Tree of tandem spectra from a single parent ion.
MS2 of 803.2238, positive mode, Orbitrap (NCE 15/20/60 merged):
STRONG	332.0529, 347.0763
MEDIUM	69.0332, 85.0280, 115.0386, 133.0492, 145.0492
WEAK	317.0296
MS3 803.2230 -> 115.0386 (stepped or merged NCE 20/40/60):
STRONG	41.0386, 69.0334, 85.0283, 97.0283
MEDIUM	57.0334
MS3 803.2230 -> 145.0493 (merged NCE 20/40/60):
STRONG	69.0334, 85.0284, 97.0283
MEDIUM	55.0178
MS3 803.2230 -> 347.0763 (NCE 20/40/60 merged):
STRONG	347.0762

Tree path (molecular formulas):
C34H43O22+ -(C29H36O19)-> C5H7O3+
C34H43O22+ -(C28H34O18)-> C6H9O4+
C34H43O22+ -(C17H28O14)-> C17H15O8+
{"adduct": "[M+H]+", "formula": "C34H42O22", "np_class": "Shikimates and Phenylpropanoids; Flavonoids; Flavonols", "smiles": "COc1cc(-c2oc3cc(O)c(OC)c(O)c3c(=O)c2OC2OC(COC3OC(CO)C(O)C(O)C3O)C(O)C(O)C2OC2OCC(O)(CO)C2O)ccc1O", "name": "3-O-[b-D-Apiofuranosyl-(1-2)-[b-D-glucopyranosyl-("}
